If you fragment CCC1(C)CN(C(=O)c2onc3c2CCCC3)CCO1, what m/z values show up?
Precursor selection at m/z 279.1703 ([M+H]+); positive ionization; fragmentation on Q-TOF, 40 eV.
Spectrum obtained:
150.056(100%), 80.014(29%), 194.082(21%), 122.061(17%), 94.066(16%), 193.098(12%), 98.097(4%), 112.113(4%), 77.039(3%), 211.109(3%), 79.055(3%), 149.072(2%)
